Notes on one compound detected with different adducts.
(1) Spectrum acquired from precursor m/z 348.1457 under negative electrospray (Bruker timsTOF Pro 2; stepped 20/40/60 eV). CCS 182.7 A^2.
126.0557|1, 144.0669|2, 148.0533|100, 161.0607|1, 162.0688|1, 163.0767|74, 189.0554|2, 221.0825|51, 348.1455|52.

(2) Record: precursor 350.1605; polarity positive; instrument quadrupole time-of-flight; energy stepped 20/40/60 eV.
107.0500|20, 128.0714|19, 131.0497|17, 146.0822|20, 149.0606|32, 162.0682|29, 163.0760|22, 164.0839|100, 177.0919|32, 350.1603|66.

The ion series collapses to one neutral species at 349.1530 from 348.1457 as [M-H]-, 349.1532 from 350.1605 as [M+H]+.
{"formula": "C18H23NO6", "fragments": "from the [M+H]+ precursor, 177.0919 C11H13O2+, 164.0839 C10H12O2+, 163.0760 C10H11O2+, 162.0682 C10H10O2+, 149.0606 C9H9O2+", "name": "2-(4-{2-[2-methoxy-4-(prop-1-en-1-yl)phenoxy]acetyl}morpholin-2-yl)acetic acid", "smiles": "CC=Cc1ccc(OCC(=O)N2CCOC(CC(=O)O)C2)c(OC)c1"}
